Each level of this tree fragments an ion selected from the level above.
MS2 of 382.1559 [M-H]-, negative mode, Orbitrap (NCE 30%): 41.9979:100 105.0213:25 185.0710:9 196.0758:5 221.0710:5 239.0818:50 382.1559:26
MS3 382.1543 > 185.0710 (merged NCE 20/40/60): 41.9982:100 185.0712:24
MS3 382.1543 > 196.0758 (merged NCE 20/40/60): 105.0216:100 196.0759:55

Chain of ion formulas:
C24H20N3O2- -(C13H11NO)-> C11H9N2O-
C24H20N3O2- -(C11H10N2O)-> C13H10NO-
What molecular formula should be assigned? C24H21N3O2. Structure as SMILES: O=C(NCCc1c[nH]c2ccccc12)c1cc2occc2n1Cc1ccccc1.
